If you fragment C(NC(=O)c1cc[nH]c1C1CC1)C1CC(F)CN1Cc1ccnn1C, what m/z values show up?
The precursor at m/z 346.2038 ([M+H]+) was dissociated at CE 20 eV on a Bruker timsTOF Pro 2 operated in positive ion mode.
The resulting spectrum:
346.204 88 C18H25FN5O+
228.114 23 C13H14N3O+
213.152 33 C10H18FN4+
202.135 23
196.125 6 C10H15FN3+
145.078 2 C6H10FN2O+
134.061 100 C8H8NO+
106.066 12 C7H8N+
95.061 5 C5H7N2+
Ion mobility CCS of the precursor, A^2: 180.3
